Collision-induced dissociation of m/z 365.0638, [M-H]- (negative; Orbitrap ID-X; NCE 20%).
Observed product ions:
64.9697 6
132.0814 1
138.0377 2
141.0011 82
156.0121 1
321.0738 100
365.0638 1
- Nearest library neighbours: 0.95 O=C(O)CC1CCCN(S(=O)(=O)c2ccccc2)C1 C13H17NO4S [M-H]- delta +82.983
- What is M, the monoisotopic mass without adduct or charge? 366.0708
- Anyone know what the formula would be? C16H18N2O4S2
- Which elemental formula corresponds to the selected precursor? C16H17N2O4S2-
- Name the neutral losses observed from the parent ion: CO2 (carbon dioxide) to 321.0738
- Inferred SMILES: O=C(O)c1sccc1CN1CCN(S(=O)(=O)c2ccccc2)CC1
- Proposed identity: 3-{[4-(benzenesulfonyl)piperazin-1-yl]methyl}thiophene-2-carboxylic acid
